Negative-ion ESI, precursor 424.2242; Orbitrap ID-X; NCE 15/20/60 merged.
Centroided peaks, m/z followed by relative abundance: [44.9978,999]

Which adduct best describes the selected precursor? [M+HCOO]-. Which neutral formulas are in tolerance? C23H29N3O2 (+0.1 ppm), C16H29N9S (-1.8 ppm), C10H28F3N9O3 (-1.9 ppm), C20H30FN3O3 (-3.0 ppm), C16H26FN9O (+4.1 ppm); 18 CHNOPSFCl formulas within 5 ppm. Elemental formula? C23H29N3O2. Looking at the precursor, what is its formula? C24H30N3O4-. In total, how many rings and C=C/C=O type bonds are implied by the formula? 11. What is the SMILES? c1cccc2c(C(=O)N3CCCC(CNC(=O)C(C)C)C3)c3c(nc12)CCC3.
